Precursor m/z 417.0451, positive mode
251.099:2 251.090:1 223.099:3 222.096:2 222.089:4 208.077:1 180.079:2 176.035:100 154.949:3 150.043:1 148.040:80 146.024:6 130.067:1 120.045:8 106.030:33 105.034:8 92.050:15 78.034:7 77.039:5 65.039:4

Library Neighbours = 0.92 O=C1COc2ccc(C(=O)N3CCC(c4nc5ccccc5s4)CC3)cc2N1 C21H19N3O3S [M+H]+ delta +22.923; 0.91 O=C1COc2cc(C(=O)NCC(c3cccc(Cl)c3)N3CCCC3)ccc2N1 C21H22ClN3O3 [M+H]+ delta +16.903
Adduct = [M+H]+
Neutral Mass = 416.0372
Formula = C19H17BrN2O4
Fragments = 176.035 C9H6NO3+; 148.040 C8H6NO2+; 106.030 C6H4NO+
Name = 6-[2-(4-bromophenyl)morpholine-4-carbonyl]-3,4-dihydro-2H-1,4-benzoxazin-3-one
Smiles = C1CN(C(=O)c2ccc3c(c2)NC(=O)CO3)CC(c2ccc(Br)cc2)O1
Instrument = Bruker timsTOF Pro 2
Collision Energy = 60 eV
Ccs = 191.8
